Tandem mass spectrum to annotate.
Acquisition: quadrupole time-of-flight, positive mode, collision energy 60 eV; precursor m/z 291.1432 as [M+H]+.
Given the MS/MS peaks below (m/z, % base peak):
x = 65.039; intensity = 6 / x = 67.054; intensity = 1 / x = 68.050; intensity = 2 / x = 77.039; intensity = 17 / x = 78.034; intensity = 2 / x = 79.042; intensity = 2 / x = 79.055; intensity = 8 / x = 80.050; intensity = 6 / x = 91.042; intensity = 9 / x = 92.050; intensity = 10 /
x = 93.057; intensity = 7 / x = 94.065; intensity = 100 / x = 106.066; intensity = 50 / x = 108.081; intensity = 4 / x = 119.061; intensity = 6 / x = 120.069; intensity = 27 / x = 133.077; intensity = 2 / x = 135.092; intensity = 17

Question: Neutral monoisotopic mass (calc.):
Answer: 290.1354
Question: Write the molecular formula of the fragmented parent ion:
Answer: C12H18F3N4O+
Question: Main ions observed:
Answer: 120.069 C7H8N2+; 106.066 C7H8N+; 94.065 C6H8N+
Question: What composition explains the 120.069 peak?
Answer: C7H8N2+
Question: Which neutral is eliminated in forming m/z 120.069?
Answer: C5H10F3N2O
Question: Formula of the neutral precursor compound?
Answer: C12H17F3N4O
Question: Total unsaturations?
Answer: 5
Question: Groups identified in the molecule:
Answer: aniline nitrogen; urea; pyridine; trifluoromethyl
Question: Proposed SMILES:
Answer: CN(C)c1cccc(CNC(=O)NCCC(F)(F)F)n1
